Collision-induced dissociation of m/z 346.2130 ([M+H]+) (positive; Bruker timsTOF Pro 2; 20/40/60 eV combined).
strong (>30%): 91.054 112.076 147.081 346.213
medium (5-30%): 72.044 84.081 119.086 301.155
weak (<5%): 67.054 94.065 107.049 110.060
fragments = 301.155 C17H21N2O3+; 147.081 C10H11O+; 112.076 C6H10NO+; 91.054 C7H7+; 84.081 C5H10N+
diagnostic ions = 91.054 = benzyl/tropylium; 84.081 = tetrahydropyridinium (piperidine type)
formula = C19H27N3O3
rdbe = 8
smiles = CC(NC(=O)C1CCN(C(=O)N(C)C)CC1)C1COc2ccccc21
name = N4-[1-(2,3-dihydro-1-benzofuran-3-yl)ethyl]-N1,N1-dimethylpiperidine-1,4-dicarboxamide
